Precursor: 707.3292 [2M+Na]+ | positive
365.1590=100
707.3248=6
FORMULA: C18H22N4O3
PRECURSOR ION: C36H44N8NaO6+
RDBE: 10
INSTRUMENT: Bruker timsTOF Pro 2
COLLISION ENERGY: 20/40/60 eV combined
CCS: 253.8
